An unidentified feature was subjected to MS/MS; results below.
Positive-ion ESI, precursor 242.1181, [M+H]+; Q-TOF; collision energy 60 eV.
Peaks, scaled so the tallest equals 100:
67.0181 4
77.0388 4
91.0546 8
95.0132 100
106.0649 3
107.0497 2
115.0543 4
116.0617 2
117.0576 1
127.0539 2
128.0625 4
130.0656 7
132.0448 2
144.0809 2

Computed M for [M+H]+: 242.1181 - 1.0073 = 241.1108
How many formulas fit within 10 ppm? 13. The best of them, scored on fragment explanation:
C15H15NO2 +2.3 ppm, 100%
C12H16FNO3 -2.5 ppm, 86%
C10H16ClN5 +5.8 ppm, 84%
C7H20ClN5S -8.2 ppm, 72%
C15H15NO2 is favoured by the fragmentation data (+2.3 ppm; RDBE 9).
Subformula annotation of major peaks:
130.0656 C9H8N+, loss of C6H8O2
128.0625 C10H8+, loss of C5H8NO2
115.0543 C9H7+, loss of C6H9NO2
95.0132 C5H3O2+, loss of C10H13N
91.0546 C7H7+, loss of C8H9NO2; benzyl/tropylium
77.0388 C6H5+, loss of C9H11NO2; phenyl
67.0181 C4H3O+, loss of C11H13NO
Solution: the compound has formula C15H15NO2 and SMILES O=C(Nc1cccc2c1CCCC2)c1ccoc1.
